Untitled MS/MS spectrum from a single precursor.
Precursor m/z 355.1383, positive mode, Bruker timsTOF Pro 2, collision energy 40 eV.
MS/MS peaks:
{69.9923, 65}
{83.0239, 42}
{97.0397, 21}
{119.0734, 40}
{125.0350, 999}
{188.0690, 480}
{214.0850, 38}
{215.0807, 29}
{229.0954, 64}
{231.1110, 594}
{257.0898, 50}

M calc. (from [M+H]+): 355.1383 - 1.0073 = 354.1310 Da
With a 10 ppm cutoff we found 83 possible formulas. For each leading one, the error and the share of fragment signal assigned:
C11H23N4O7P +1.7 ppm, 100%
C16H17F3N4O2 +1.9 ppm, 100%
C14H14N10O2 +2.6 ppm, 100%
Fragment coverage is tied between C16H17F3N4O2 and C14H14N10O2; the assignment is C16H17F3N4O2 (+1.9 ppm, RDBE 9).
Main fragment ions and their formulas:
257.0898 C12H12F3N2O+, loss of C4H6N2O
231.1110 C11H14F3N2+, loss of C5H4N2O2
229.0954 C11H12F3N2+, loss of C5H6N2O2
214.0850 C11H11F3N+, loss of C5H7N3O2
188.0690 C9H9F3N+, loss of C7H9N3O2
125.0350 C5H5N2O2+, loss of C11H13F3N2
83.0239 C3H3N2O+, loss of C13H15F3N2O
Pretty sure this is C1CN(C(=O)Nc2cc(C)on2)CCN1c1ccc(C(F)(F)F)cc1 - formula checks out as C16H17F3N4O2.
